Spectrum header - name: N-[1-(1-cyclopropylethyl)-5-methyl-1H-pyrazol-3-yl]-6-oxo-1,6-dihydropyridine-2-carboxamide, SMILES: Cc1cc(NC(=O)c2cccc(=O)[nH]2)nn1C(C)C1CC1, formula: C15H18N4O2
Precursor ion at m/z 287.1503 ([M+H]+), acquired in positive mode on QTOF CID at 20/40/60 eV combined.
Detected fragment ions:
DOMINANT (>30%): 94.0295	201.0777	219.0882	287.1512 | INTERMEDIATE (5-30%): 108.0561	122.0242	269.1410 | MINOR (<5%): 66.0347	69.0707	98.0717
